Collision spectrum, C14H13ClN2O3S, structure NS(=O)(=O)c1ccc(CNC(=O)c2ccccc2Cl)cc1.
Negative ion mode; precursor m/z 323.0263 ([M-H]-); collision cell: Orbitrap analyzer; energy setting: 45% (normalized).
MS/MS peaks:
+++ 30-100%: 41.9980 [CNO-]; 156.0116; 211.0172 | ++ 5-30%: 79.9805 [H2NO2S-]; 92.0499 [C6H6N-]; 323.0250 [C14H12ClN2O3S-] | + 0-5%: 61.9700 [NOS-]; 63.9618 [O2S-]; 78.9728 [HNO2S-]; 154.0057
